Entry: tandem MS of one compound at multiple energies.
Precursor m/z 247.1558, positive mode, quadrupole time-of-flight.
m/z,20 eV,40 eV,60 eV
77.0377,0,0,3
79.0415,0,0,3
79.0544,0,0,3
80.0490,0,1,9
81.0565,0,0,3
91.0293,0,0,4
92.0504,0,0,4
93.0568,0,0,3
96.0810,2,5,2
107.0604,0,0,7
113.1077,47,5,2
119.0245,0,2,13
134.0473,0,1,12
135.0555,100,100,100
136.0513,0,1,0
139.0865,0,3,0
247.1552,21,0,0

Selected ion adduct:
[M+H]+
Interpreted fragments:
135.0555 C7H7N2O+, 134.0473 C7H6N2O+, 119.0245 C6H3N2O+, 113.1077 C6H13N2+
What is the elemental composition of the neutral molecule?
C13H18N4O
Canonical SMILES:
c1(NC(=O)N2CC3CCC2CN3)ccnc(C)c1
